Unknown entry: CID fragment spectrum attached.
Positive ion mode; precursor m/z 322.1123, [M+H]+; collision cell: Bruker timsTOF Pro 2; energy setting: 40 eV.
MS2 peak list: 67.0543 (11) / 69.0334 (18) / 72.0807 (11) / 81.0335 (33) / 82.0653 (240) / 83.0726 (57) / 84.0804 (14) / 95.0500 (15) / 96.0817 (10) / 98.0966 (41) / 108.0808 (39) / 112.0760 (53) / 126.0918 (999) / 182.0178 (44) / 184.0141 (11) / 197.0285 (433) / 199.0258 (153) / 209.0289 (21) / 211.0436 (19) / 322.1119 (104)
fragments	197.0285 C9H7ClFN2+, 126.0918 C7H12NO+, 82.0653 C5H8N+
formula	C16H17ClFN3O
groups	lactam, benzene ring, pyridine, aryl fluoride, aryl chloride
smiles	CN1CCC(CNc2ccnc3c(F)cc(Cl)cc23)CC1=O
name	4-{[(6-chloro-8-fluoroquinolin-4-yl)amino]methyl}-1-methylpiperidin-2-one
